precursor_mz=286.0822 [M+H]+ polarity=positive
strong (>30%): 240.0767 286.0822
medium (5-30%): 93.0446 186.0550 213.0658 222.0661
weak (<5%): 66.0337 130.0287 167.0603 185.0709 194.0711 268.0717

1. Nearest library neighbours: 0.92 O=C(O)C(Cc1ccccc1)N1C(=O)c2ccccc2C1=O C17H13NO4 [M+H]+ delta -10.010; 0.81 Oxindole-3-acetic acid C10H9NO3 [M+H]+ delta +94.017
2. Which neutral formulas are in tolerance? C14H11N3O4 (-0.1 ppm), C14H17ClFNS (-1.8 ppm), C8H17Cl2N5O2 (-3.5 ppm), C15H7N7 (-4.8 ppm); 16 CHNOPSFCl formulas within 5 ppm
3. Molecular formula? C14H11N3O4
4. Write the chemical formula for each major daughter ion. 240.0767 C13H10N3O2+; 222.0661 C13H8N3O+; 194.0711 C12H8N3+; 186.0550 C11H8NO2+; 93.0446 C5H5N2+
5. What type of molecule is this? Organic acids and derivatives > Carboxylic acids and derivatives > Amino acids, peptides, and analogues
6. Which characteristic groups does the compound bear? carboxylic acid, imide, benzene ring, imidazole
7. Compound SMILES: C1(=O)c2ccccc2C(=O)N1C(Cc1cnc[nH]1)C(=O)O
8. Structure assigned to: phathalic-anhydride L-histidine
9. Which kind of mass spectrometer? Orbitrap ID-X
10. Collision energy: stepped or merged NCE 20/30/60
